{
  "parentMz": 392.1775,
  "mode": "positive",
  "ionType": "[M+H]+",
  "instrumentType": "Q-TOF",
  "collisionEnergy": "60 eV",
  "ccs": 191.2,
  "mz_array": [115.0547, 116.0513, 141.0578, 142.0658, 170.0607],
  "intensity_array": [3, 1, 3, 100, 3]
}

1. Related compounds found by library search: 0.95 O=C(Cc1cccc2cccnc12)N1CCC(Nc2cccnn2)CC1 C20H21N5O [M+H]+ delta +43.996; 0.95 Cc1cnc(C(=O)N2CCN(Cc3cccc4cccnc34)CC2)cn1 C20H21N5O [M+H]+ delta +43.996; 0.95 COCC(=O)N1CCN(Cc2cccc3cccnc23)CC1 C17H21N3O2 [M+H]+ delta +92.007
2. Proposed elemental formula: C23H22FN3O2
3. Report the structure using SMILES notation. O=C(NC1CCN(C(=O)Cc2cccc3cccnc23)CC1)c1ccccc1F
